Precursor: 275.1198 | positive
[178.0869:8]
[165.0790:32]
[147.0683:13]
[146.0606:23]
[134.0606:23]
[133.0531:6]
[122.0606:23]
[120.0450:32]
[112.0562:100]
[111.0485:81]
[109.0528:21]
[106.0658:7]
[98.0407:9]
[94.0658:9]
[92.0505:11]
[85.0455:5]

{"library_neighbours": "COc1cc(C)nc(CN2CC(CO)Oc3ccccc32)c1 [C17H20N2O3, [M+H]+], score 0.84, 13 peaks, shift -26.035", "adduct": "[M+H]+", "candidate_formulas": "C6H17F2N6O2P (+2.4 ppm), C15H15FN2O2 (+2.8 ppm), C10H15F5N2O (+7.5 ppm), C10H18N4O3S (+9.3 ppm); 24 CHNOPSFCl formulas within 10 ppm", "formula": "C15H15FN2O2", "fragments": "165.0790 C9H11NO2+; 147.0683 C9H9NO+; 112.0562 C6H7FN+; 111.0485 C6H6FN+; 98.0407 C5H5FN+", "smiles": "OCC1CN(Cc2cncc(F)c2)c2ccccc2O1", "instrument": "Bruker timsTOF Pro 2", "collision_energy": "40 eV", "ccs": "164.2"}
